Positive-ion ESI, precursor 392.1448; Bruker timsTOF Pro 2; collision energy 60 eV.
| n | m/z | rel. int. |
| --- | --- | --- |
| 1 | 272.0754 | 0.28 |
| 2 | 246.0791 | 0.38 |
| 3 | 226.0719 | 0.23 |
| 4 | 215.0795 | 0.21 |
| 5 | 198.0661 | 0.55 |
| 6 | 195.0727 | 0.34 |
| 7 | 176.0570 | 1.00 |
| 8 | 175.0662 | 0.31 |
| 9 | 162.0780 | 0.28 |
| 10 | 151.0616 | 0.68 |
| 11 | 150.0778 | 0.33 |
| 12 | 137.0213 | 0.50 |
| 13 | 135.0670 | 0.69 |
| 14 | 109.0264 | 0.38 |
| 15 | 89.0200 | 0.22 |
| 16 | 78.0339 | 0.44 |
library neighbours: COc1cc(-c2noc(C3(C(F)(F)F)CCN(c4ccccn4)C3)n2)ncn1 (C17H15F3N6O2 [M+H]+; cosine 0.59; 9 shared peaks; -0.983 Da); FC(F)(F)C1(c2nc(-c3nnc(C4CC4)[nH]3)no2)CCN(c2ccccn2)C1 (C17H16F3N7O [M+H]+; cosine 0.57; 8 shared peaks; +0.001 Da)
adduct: [M+H]+
formula: C17H16F3N7O
fragments: 198.0661 C11H8N3O+, 176.0570 C7H6N5O+, 135.0670 C6H7N4+
groups: pyridine, pyrrolidine, pyrimidine, trifluoromethyl
name: 2-methyl-5-{5-[1-(pyridin-2-yl)-3-(trifluoromethyl)pyrrolidin-3-yl]-1,2,4-oxadiazol-3-yl}pyrimidin-4-amine
smiles: C(F)(F)(F)C1(c2nc(-c3cnc(C)nc3N)no2)CCN(c2ccccn2)C1
